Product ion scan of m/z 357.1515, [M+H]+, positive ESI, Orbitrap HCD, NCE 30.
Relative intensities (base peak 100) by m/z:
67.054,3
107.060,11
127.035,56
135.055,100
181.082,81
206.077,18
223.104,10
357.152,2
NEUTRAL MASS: 356.1449
PRECURSOR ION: C19H19F2N4O+
FRAGMENTS: 223.104 C12H13F2N2+, 181.082 C11H11F2+, 135.055 C7H7N2O+, 127.035 C7H5F2+, 107.060 C6H7N2+
FORMULA: C19H18F2N4O
RDBE: 12
GROUPS: benzene ring, aryl fluoride
SMILES: c1cnc(CCc2nc(C3(c4ccc(F)cc4F)CCCC3)no2)cn1
